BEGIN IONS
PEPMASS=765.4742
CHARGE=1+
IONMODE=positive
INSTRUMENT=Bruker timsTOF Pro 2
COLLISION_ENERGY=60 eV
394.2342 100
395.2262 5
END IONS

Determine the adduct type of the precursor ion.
[2M+Na]+
Monoisotopic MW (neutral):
371.2434
Formula:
C19H29N7O
Rings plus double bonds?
9
